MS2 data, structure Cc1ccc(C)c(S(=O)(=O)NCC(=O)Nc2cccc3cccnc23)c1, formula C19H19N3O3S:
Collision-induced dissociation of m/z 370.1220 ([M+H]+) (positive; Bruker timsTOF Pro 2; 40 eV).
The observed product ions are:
Big peaks (30-100%): 105.070 [C8H9+]	145.077 [C9H9N2+]	155.061 [C10H7N2+]
Mid-size peaks (5-30%): 144.069 [C9H8N2+]	157.077 [C10H9N2+]	169.032 [C8H9O2S+]	171.056 [C10H7N2O+]	184.064 [C11H8N2O+]
Small peaks (0-5%): 77.039 [C6H5+]	79.055	103.055 [C8H7+]	128.050 [C9H6N+]	200.082 [C11H10N3O+]
